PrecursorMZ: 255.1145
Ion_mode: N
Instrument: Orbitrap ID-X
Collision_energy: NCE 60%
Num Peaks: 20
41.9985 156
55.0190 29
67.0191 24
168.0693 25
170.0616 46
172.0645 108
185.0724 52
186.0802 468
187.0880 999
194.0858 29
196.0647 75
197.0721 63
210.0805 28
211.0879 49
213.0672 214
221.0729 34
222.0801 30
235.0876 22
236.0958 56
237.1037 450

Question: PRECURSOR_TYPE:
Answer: [M-H]-
Question: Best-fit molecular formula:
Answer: C15H16N2O2
Question: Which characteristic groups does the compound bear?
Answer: amide; benzene ring; pyridine
Question: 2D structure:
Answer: Cc1cc2[nH]c(=O)cc(C)c2cc1NC(=O)C1CC1
